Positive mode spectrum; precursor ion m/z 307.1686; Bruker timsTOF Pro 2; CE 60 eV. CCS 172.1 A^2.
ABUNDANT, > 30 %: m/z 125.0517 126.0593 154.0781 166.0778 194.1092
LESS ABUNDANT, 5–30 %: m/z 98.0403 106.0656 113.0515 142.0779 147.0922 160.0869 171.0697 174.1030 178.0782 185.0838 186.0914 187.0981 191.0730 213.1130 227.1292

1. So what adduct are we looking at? [M+H]+
2. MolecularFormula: C14H19FN6O
3. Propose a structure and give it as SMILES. COC1CN(c2nc(C)nc(C)c2F)CC1c1cn(C)nn1
